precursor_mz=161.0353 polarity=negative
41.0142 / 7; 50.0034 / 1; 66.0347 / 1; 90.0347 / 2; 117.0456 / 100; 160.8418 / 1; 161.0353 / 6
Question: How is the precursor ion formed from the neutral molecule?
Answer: [M-H]-
Question: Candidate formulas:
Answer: C8H6N2O2 (-2.2 ppm)
Question: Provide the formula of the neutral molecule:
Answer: C8H6N2O2
Question: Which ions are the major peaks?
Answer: 117.0456 C7H5N2-
Question: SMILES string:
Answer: C(=O)(O)c1cccc2cn[nH]c12
Question: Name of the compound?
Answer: 1H-Indazole-7-carboxylic acid
Question: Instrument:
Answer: Orbitrap ID-X, MSn scans merged into one pseudo-MS2
Question: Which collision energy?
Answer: NCE 20/30/40/60 merged
